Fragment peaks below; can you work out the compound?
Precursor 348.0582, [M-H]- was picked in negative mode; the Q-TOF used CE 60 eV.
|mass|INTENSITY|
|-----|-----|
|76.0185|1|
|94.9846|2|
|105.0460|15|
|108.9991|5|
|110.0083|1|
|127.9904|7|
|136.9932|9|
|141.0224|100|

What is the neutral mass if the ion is [M-H]-? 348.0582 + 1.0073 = 349.0655 Da.
Mass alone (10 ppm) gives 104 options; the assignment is C16H16ClN3O2S, error +0.9 ppm, RDBE 10.
Major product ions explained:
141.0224 C6H6ClN2-, loss of C10H9NO2S
108.9991 C5H3NS-, loss of C11H12ClN2O2
105.0460 C6H5N2-, loss of C10H10ClNO2S
Fragment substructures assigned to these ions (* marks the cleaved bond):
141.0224 *N(C)c1ccc(Cl)cn1
108.9991 *Nc1cc(C)c(*)s1
105.0460 *c1ccc(N(*)C)nc1
On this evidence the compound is N-(5-chloropyridin-2-yl)-5-cyclopropaneamido-N,3-dimethylthiophene-2-carboxamide (C16H16ClN3O2S), SMILES CN(C(=O)c1sc(NC(=O)C2CC2)cc1C)c1ccc(Cl)cn1.
